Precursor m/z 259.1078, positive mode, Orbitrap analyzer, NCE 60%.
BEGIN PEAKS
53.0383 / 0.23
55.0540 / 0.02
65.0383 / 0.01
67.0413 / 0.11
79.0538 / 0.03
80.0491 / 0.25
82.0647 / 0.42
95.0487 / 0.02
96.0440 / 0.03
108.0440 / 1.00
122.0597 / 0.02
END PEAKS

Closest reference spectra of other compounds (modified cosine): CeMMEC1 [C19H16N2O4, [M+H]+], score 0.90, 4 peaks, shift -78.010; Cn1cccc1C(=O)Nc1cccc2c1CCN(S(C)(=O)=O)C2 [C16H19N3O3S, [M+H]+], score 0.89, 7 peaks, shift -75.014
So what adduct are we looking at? [M+H]+
Give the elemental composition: C14H14N2O3
Inferred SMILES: O=C(Nc1ccc(C(=O)O)c(C)c1)c1cccn1C
